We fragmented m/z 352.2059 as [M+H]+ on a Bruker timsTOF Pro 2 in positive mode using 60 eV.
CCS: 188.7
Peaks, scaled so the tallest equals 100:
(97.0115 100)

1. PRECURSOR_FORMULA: C18H30N3O2S+
2. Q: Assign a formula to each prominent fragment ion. 97.0115 C5H5S+
3. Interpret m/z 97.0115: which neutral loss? C13H25N3O2
4. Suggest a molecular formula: C18H29N3O2S
5. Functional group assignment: tertiary amine; urea; piperidine; thiophene
6. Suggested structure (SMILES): CC1CC(NC(=O)NCC2CCN(Cc3cccs3)CC2)CCO1
